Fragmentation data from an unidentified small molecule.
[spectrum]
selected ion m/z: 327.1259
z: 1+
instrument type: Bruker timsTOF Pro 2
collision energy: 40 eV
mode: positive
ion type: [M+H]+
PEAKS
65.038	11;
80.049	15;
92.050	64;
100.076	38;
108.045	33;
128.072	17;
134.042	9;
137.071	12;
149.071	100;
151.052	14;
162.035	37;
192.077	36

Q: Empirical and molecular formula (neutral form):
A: C17H15FN4O2
Q: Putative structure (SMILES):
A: Cn1cnc2c(c1=O)CCN(C(=O)c1cc3cc(F)ccc3[nH]1)C2
